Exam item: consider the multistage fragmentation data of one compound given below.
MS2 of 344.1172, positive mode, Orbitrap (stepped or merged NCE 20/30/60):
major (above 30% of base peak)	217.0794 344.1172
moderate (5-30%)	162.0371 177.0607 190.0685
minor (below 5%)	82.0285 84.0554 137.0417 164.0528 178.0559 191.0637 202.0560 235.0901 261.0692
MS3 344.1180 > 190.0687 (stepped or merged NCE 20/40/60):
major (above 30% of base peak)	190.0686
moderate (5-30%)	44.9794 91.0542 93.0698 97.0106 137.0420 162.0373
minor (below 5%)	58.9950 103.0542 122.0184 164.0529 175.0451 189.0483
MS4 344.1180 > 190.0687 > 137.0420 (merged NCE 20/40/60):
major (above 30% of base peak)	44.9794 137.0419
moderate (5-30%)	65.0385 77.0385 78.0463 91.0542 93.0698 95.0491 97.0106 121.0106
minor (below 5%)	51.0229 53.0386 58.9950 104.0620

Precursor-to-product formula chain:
C16H18N5O2S+ -(C5H6N4O2)-> C11H12NS+ -(C3H3N)-> C8H9S+
adduct: [M+H]+
formula: C16H17N5O2S
smiles: Cc1ccc(C)c2sc(N3CC(OC(=O)c4cn(C)nn4)C3)nc12
